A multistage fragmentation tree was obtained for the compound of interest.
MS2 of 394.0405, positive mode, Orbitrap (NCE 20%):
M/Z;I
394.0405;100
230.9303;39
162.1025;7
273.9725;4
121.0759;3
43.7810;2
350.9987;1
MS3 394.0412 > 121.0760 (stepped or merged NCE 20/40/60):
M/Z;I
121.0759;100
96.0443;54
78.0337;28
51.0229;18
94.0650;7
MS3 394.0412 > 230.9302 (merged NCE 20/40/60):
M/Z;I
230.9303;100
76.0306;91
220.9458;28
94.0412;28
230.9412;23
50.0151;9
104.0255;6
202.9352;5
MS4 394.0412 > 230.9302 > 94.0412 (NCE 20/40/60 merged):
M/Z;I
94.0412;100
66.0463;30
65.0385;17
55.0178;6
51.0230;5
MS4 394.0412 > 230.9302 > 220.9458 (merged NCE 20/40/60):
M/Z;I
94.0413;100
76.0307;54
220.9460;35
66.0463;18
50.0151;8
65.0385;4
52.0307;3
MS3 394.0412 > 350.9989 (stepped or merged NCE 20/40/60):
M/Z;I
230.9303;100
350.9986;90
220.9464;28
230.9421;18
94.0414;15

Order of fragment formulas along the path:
C16H17IN3O+ -(C9H8INO)-> C7H9N2+
C16H17IN3O+ -(C9H13N3)-> C7H4IO+
C16H17IN3O+ -(C2H5N)-> C14H12IN2O+
Ion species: [M+H]+. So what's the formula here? C16H16IN3O. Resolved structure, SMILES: O=C(c1cccc(I)c1)N1CCN(c2ccccn2)CC1.
